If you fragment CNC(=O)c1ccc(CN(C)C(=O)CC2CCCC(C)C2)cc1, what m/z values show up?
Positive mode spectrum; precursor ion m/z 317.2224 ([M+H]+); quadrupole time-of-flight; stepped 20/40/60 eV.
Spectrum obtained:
| mz | Relative | label |
| ----- | ----- | ----- |
| 77.0388 | 3 | C6H5+ |
| 90.0466 | 5 | C7H6+ |
| 91.0542 | 6 | C7H7+ |
| 107.0495 | 4 | C7H7O+ |
| 118.0418 | 4 | C8H6O+ |
| 119.0734 | 2 | C8H9N+ |
| 120.0812 | 100 | C8H10N+ |
| 148.0762 | 37 | C9H10NO+ |
| 286.1801 | 4 | C18H24NO2+ |
| 317.2227 | 65 | C19H29N2O2+ |
Collision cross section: 186.2
